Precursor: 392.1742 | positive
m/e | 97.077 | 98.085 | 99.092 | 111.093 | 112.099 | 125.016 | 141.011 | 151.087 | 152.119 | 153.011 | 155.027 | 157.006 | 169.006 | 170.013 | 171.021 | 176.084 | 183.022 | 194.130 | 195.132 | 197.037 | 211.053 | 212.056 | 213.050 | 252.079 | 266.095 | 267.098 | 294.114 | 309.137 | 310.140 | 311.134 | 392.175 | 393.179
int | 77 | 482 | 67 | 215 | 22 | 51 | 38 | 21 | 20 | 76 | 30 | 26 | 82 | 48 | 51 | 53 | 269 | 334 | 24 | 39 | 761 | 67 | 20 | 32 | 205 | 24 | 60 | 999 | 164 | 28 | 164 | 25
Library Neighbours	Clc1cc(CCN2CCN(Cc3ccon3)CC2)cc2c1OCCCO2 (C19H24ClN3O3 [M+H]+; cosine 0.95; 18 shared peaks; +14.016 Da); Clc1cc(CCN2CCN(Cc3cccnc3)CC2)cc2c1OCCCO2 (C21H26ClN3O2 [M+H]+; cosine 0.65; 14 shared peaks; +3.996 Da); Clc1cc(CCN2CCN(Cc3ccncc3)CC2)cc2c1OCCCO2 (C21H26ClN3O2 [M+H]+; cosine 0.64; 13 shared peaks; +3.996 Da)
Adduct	[M+H]+
Formula	C20H26ClN3O3
Fragments	309.137 C16H22ClN2O2+; 211.053 C11H12ClO2+; 194.130 C10H16N3O+; 183.022 C9H8ClO2+; 98.085 C5H10N2+
Rdbe	9
Smiles	Cc1cc(CN2CCN(CCc3cc(Cl)c4c(c3)OCCCO4)CC2)no1
Name	1-[2-(9-chloro-3,4-dihydro-2H-1,5-benzodioxepin-7-yl)ethyl]-4-[(5-methyl-1,2-oxazol-3-yl)methyl]piperazine
Instrument	Bruker timsTOF Pro 2
Collision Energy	40 eV
Ccs	187.8
